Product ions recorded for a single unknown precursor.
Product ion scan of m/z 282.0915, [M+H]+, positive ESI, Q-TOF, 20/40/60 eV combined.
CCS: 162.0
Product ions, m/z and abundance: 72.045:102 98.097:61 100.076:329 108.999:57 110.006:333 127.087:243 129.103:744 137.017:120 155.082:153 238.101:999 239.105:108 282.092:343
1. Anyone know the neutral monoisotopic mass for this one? 281.0834
2. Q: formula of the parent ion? C12H16N3O3S+
3. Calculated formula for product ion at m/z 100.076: C5H10NO+
4. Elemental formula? C12H15N3O3S
5. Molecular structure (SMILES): CCN(CC)C(=O)Cn1nc(-c2cccs2)oc1=O
